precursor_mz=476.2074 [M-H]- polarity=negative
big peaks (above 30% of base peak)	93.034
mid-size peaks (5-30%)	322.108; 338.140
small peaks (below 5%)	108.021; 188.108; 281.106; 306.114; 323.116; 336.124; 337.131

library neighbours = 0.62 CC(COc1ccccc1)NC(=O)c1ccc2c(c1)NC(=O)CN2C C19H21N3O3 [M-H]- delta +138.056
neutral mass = 477.2151
formula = C28H31NO6
precursor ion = C28H30NO6-
fragments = 338.140 C20H20NO4-; 337.131 C20H19NO4-; 323.116 C19H17NO4-; 322.108 C19H16NO4-; 93.034 C6H5O-
smiles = c1cccc(OCCOC(=O)C2=C(C)NC3=C(C(=O)CC(C)(C)C3)C2c2ccc(OC)c(O)c2)c1
instrument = Orbitrap ID-X
collision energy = NCE 45%
